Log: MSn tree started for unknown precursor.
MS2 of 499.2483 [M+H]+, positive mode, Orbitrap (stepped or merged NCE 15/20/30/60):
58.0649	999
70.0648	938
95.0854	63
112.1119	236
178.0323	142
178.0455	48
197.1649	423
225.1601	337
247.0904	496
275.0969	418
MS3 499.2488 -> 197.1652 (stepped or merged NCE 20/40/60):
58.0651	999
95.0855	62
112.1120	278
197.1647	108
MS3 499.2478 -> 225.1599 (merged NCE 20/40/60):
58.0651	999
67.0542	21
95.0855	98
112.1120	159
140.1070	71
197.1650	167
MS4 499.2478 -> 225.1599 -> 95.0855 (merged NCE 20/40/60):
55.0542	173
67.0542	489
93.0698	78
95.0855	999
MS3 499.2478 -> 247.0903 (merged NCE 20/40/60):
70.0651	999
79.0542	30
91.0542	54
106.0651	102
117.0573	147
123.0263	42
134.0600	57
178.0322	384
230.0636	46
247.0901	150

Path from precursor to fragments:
C25H35N6O3S+ -(C14H14N4O2S)-> C11H21N2O+
C25H35N6O3S+ -(C13H14N4OS)-> C12H21N2O2+ -(C5H10N2O2)-> C7H11+
FORMULA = C25H34N6O3S
SMILES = CNC(C)C(=O)NC(C(=O)N1CCCC1C(=O)Nc1snnc1-c1ccccc1)C1CCCCC1
